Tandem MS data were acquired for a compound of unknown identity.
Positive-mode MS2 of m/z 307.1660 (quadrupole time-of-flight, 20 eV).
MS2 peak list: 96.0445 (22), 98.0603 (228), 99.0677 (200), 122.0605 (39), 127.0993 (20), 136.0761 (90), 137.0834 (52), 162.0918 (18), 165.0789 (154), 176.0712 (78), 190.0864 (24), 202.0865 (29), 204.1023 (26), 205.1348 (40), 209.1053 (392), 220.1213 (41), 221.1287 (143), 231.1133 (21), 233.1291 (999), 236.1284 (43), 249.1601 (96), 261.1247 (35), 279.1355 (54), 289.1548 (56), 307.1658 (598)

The [M+H]+ assignment implies a neutral mass of 307.1660 - 1.0073 = 306.1587 Da.
The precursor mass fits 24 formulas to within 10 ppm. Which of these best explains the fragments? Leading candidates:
C9H22N8O2S +0.3 ppm, 98%
C16H22N2O4 +2.5 ppm, 100%
C10H23N6O3P +5.9 ppm, 95%
C9H19FN8O3 +7.5 ppm, 98%
Since C16H22N2O4 explains more fragment intensity than any rival, it was chosen (+2.5 ppm, RDBE 7).
Subformula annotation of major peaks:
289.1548 C16H21N2O3+, loss of water (H2O)
249.1601 C14H21N2O2+, loss of C2H2O2
233.1291 C13H17N2O2+, loss of C3H6O2
221.1287 C12H17N2O2+, loss of C4H6O2
176.0712 C10H10NO2+, loss of C6H13NO2
165.0789 C9H11NO2+, loss of C7H12NO2
136.0761 C8H10NO+, loss of C8H13NO3
99.0677 C5H9NO+, loss of C11H14NO3
98.0603 C5H8NO+, loss of C11H15NO3
Assigned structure CCOCC(=O)Nc1ccc(OC2CCN(C)C2=O)cc1C; molecular formula C16H22N2O4.
